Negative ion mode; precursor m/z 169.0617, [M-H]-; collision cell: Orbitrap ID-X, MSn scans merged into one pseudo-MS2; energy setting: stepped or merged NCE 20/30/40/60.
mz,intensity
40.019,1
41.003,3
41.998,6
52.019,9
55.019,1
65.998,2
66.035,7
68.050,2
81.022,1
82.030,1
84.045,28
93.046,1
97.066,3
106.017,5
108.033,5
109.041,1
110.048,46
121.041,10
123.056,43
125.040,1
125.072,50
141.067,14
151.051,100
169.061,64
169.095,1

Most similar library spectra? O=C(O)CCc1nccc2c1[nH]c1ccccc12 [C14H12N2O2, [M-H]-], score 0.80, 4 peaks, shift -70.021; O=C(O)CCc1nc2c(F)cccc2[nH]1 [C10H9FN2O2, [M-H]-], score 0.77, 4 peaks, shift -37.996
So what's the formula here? C7H10N2O3
Detected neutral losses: H2O (water) to 151.051, CO (carbon monoxide) to 141.067, CO2 (carbon dioxide) to 125.072, CH2O2 (formic acid (or H2O + CO)) to 123.056
Predicted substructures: carboxylic acid, lactam
What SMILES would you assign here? CC1=NN(C)C(=O)C1CC(=O)O
So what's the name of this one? 2-(1,3-dimethyl-5-oxo-4,5-dihydro-1H-pyrazol-4-yl)acetic acid
